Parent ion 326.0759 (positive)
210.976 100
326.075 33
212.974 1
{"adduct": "[M+H]+", "neutral_mass": "325.0677", "formula": "C15H20BrNO2", "precursor_ion": "C15H21BrNO2+", "fragments": "210.976 C9H8BrO+", "groups": "alcohol; secondary amine; benzene ring; aryl bromide", "smiles": "OC1CCC(NCc2cc(Br)cc3c2OCC3)CC1", "instrument": "Bruker timsTOF Pro 2", "collision_energy": "20 eV", "ccs": "170.6"}
